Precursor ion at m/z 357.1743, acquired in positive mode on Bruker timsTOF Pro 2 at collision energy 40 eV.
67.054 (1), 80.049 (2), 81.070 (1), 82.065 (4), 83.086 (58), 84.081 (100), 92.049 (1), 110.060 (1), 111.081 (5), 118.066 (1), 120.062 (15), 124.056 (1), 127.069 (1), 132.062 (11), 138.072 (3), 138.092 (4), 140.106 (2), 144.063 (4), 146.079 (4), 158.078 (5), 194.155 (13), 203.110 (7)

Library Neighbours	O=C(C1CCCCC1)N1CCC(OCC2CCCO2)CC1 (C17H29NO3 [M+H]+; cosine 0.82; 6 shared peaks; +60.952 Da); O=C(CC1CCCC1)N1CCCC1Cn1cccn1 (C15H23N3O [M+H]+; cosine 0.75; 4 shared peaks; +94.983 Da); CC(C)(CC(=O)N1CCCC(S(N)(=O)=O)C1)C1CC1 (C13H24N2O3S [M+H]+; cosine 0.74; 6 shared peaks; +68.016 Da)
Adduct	[M+H]+
Candidate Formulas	C15H29FO6S (+0.4 ppm), C16H22F2N4O3 (+2.9 ppm), C10H23F2N8O2P (+5.8 ppm), C13H29ClN4O3S (+6.0 ppm); 58 CHNOPSFCl formulas within 10 ppm
Formula	C16H22F2N4O3
Fragments	203.110 C8H13F2N4+; 84.081 C5H10N+; 83.086 C6H11+
Diagnostic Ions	84.081 = tetrahydropyridinium (piperidine type)
Smiles	CC1(C)CC(C(=O)N2CCC(n3nnc(C(=O)O)c3C(F)F)CC2)C1
